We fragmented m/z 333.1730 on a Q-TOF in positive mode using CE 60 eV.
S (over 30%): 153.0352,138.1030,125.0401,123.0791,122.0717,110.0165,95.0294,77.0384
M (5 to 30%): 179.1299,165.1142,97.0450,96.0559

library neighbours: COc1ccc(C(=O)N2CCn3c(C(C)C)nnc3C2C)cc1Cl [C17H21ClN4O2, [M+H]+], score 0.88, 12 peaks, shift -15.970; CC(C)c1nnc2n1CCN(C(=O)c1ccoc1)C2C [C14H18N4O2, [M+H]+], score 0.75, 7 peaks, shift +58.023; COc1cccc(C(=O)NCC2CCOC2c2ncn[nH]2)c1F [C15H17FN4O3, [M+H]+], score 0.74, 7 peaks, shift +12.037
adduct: [M+H]+
candidate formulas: C11H27Cl2FN6 (-0.3 ppm), C10H21FN10S (+0.6 ppm), C17H21FN4O2 (+2.6 ppm), C12H27F2N2O4P (-5.8 ppm); 41 CHNOPSFCl formulas within 10 ppm
formula: C17H21FN4O2
precursor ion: C17H22FN4O2+
fragments: 153.0352 C8H6FO2+, 138.1030 C7H12N3+, 125.0401 C7H6FO+, 122.0717 C6H8N3+, 97.0450 C6H6F+, 96.0559 C4H6N3+, 95.0294 C6H4F+, 77.0384 C6H5+
groups: amide; methoxy; benzene ring; aryl fluoride
name: 7-(2-fluoro-3-methoxybenzoyl)-8-methyl-3-(propan-2-yl)-5H,6H,7H,8H-[1,2,4]triazolo[4,3-a]pyrazine
smiles: N1(C(=O)c2cccc(OC)c2F)CCn2c(C(C)C)nnc2C1C
